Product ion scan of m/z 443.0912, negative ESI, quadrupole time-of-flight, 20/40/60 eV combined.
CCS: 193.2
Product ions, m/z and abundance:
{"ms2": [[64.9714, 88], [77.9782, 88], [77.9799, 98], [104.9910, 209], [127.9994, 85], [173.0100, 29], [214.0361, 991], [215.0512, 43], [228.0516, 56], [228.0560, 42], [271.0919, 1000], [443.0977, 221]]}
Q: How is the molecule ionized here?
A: [M-H]-
Q: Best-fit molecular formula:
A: C19H22F2N2O4S2
Q: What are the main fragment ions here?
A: 271.0919 C12H16FN2O2S-; 77.9782 CH2O2S-; 64.9714 HO2S-
Q: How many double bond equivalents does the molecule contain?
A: 9
Q: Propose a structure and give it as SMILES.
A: CC1CN(S(=O)(=O)Cc2ccc(F)cc2)CCN1S(=O)(=O)Cc1ccc(F)cc1
